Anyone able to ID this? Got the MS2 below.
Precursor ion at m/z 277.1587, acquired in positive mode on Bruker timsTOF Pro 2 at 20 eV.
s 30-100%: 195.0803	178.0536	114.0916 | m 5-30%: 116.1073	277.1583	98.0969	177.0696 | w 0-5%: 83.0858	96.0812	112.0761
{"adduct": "[M+H]+", "formula": "C12H24N2O3S", "groups": "sulfonamide; morpholine", "smiles": "CC1CN(S(=O)(=O)NC2CCCCC2)CC(C)O1"}
